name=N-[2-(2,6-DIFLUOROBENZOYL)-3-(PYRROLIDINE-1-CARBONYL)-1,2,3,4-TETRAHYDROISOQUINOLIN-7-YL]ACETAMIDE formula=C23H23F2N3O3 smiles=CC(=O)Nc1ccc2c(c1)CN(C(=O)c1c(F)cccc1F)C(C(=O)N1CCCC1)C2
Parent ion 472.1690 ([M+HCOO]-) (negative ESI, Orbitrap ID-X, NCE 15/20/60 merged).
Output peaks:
#m/z,relative abundance [%],assignment
426.1617,30,C23H22F2N3O3-
307.0864,4,
265.0767,2,
246.0795,4,
187.0862,2,
160.0754,19,
149.0271,3,
118.0653,4,
113.0198,9,
93.0137,4,
44.9975,100,
41.9979,3,CNO-
